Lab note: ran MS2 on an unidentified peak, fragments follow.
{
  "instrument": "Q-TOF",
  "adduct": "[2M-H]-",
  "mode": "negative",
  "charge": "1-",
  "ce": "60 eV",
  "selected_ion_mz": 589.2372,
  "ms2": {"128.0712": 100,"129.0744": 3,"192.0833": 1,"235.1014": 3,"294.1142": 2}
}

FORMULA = C15H18FNO4
SMILES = COc1ccc(CC(=O)N2CCCCC2C(=O)O)cc1F
NAME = 1-[2-(3-fluoro-4-methoxyphenyl)acetyl]piperidine-2-carboxylic acid
